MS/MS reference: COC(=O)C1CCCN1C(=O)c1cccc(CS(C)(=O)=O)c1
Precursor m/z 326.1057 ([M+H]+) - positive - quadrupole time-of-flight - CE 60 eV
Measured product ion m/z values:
mass/charge | Rel. Int. | annotation
:--- | :--- | :---
118.0417 | 41 | C8H6O+
90.0469 | 100 | C7H6+
89.0392 | 26 | C7H5+
